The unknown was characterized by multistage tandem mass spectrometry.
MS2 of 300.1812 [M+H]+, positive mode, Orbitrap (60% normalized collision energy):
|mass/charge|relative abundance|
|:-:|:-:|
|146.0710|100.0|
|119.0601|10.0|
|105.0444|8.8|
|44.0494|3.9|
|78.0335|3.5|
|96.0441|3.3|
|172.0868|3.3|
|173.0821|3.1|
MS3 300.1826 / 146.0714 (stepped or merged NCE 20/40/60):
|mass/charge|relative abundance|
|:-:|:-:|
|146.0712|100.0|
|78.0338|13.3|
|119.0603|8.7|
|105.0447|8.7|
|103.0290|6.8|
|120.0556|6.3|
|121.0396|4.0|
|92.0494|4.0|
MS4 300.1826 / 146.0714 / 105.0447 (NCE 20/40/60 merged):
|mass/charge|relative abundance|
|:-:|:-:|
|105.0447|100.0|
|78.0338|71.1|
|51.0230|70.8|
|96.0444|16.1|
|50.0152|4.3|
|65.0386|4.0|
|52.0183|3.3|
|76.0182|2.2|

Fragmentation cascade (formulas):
C16H22N5O+, minus C8H14N2O gives C8H8N3+, minus C2H3N gives C6H5N2+
Q: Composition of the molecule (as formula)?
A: C16H21N5O
Q: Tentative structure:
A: N#Cc1cccnc1N1CCN(C(=O)NCC2CCC2)CC1
